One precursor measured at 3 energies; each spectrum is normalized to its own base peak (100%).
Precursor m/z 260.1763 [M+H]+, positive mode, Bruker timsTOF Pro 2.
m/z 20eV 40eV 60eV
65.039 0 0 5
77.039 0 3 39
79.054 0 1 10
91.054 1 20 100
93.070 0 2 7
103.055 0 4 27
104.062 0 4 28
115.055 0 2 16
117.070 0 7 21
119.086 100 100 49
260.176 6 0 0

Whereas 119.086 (C9H11+) is the most intense fragment under gentle conditions, 91.054 (C7H7+) prevails under harsh ones.
1. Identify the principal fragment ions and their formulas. 119.086 C9H11+, 117.070 C9H9+, 115.055 C9H7+, 104.062 C8H8+, 103.055 C8H7+, 91.054 C7H7+, 77.039 C6H5+
2. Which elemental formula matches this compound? C15H21N3O
3. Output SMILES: CCCCc1nnc(NCc2c(C)cccc2C)o1
